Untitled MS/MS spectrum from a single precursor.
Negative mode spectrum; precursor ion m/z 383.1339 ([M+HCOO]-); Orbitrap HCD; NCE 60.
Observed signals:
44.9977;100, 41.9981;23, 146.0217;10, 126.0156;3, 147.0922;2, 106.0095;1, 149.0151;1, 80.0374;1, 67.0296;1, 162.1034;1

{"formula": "C16H17F3N4O", "smiles": "O=C(c1ncccc1C(F)(F)F)N1CCC(Cc2ncc[nH]2)CC1"}
